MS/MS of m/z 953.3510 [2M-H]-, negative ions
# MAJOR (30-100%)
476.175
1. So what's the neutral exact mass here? 477.1801
2. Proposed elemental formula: C28H23N5O3
3. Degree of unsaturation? 20
4. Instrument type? Bruker timsTOF Pro 2
5. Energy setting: 20/40/60 eV combined
6. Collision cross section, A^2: 292.4
